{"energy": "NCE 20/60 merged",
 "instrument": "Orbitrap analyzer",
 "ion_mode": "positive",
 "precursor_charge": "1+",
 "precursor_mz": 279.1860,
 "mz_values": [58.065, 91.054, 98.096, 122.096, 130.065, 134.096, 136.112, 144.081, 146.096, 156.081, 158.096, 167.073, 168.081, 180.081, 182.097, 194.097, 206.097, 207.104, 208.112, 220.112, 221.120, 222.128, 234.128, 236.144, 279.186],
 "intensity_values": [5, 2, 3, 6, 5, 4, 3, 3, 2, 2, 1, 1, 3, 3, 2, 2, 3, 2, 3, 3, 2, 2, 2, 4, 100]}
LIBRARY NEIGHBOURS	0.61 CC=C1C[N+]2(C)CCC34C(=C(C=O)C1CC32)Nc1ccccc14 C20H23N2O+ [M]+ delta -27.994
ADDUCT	[M+H-H2O]+
FORMULA	C19H24N2O
CLASS	Eburnan-type alkaloids
NP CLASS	Alkaloids; Tryptophan alkaloids; Aspidosperma type
SMILES	CCC12CCCN3CCc4c(n(c5ccccc45)C(O)C1)C32
NAME	14-Isoeburnamine
